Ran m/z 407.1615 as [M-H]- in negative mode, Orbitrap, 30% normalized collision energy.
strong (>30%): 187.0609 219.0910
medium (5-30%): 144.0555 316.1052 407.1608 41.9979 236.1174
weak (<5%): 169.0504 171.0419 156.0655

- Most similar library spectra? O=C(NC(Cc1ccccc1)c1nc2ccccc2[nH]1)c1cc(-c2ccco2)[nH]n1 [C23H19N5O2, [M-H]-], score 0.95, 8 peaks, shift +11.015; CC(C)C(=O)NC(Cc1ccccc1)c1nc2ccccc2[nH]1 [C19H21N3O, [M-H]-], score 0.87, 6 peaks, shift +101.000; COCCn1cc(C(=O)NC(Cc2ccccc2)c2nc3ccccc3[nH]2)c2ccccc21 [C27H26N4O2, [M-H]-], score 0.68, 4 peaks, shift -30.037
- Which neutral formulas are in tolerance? C20H25FN2O6 (-2.2 ppm), C11H27F2N6O6P (-2.4 ppm), C24H20N6O (-2.7 ppm), C21H29O6P (-3.4 ppm), C18H33ClN2O2S2 (+3.9 ppm); 71 CHNOPSFCl formulas within 5 ppm
- Formula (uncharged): C24H20N6O
- Top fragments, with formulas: 316.1052 C17H12N6O-; 236.1174 C15H14N3-; 219.0910 C15H11N2-; 187.0609 C9H7N4O-; 169.0504 C9H5N4-; 144.0555 C8H6N3-; 41.9979 CNO-
- Key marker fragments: 41.9979 = cyanate
- SMILES: O=C(NC(Cc1ccccc1)c1nc2ccccc2[nH]1)c1cc(-c2ccccn2)n[nH]1
